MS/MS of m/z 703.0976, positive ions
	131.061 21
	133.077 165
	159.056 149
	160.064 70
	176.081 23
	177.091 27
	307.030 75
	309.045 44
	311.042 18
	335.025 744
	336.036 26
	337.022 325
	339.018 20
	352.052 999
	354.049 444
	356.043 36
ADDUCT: [2M+H]+
FORMULA: C15H14ClN3O3S
PRECURSOR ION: C30H29Cl2N6O6S2+
FRAGMENTS: 335.025 C15H12ClN2O3S+, 159.056 C9H7N2O+, 133.077 C8H9N2+
GROUPS: aniline nitrogen; sulfonamide; urea; benzene ring; aryl chloride
SMILES: NC(=O)N1CCc2ccc(NS(=O)(=O)c3ccccc3Cl)cc21
NAME: 6-(2-chlorobenzenesulfonamido)-2,3-dihydro-1H-indole-1-carboxamide
INSTRUMENT: Bruker timsTOF Pro 2
COLLISION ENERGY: 20/40/60 eV combined
CCS: 248.4
